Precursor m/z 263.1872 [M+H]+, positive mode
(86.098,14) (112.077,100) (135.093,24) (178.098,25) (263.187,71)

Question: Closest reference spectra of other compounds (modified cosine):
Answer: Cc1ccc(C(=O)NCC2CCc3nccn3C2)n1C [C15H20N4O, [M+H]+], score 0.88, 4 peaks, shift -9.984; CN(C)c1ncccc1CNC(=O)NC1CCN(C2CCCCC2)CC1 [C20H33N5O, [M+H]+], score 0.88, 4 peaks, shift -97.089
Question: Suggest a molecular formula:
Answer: C14H22N4O
Question: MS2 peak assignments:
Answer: 178.098 C9H12N3O+; 135.093 C8H11N2+; 112.077 C6H10NO+; 86.098 C5H12N+
Question: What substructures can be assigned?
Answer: urea; piperidine; pyrazole
Question: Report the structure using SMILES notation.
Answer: Cc1n[nH]c2c1CC(NC(=O)N1CCCCC1)CC2
Question: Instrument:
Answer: Bruker timsTOF Pro 2
Question: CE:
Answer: 20 eV
Question: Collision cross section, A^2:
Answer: 168.2
